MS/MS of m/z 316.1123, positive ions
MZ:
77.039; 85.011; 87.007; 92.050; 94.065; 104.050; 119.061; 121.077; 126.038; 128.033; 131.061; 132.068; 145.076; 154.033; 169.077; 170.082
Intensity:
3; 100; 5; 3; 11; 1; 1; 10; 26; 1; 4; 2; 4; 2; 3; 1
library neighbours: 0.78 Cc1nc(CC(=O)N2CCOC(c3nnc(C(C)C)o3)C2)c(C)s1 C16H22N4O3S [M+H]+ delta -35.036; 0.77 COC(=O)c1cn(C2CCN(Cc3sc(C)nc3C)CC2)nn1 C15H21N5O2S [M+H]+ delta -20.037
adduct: [M+H]+
candidate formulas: C16H17N3O2S (+2.8 ppm), C12H17N3O7 (-5.2 ppm), C9H17F3N5O2P (-6.9 ppm), C10H17ClF3N5O (-7.5 ppm), C16H14FN3O3 (+9.9 ppm); 49 CHNOPSFCl formulas within 10 ppm
formula: C16H17N3O2S
fragments: 145.076 C9H9N2+; 131.061 C8H7N2+; 126.038 C6H8NS+; 121.077 C7H9N2+; 94.065 C6H8N+
smiles: Cc1nc(CC(=O)N2CCC(=O)Nc3ccccc32)c(C)s1
instrument: Bruker timsTOF Pro 2
collision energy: 60 eV
ccs: 171.1
